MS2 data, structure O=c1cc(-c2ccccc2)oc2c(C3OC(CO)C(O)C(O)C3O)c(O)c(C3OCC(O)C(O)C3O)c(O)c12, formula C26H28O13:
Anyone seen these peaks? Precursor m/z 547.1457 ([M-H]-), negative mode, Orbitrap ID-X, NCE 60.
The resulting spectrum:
(163.0392 5) / (191.0340 8) / (203.0340 6) / (267.0652 9) <C16H11O4-> / (279.0652 7) <C17H11O4-> / (280.0729 25) <C17H12O4-> / (281.0808 64) <C17H13O4-> / (291.0654 8) <C18H11O4-> / (293.0808 7) <C18H13O4-> / (295.0600 13) <C17H11O5-> / (307.0599 12) <C18H11O5-> / (308.0680 13) <C18H12O5-> / (309.0758 44) <C18H13O5-> / (319.0600 6) <C19H11O5-> / (321.0756 14) <C19H13O5-> / (337.0707 100) <C19H13O6-> / (339.0866 6) <C19H15O6-> / (349.0707 25) <C20H13O6-> / (367.0811 58) <C20H15O7-> / (379.0809 6) <C21H15O7->
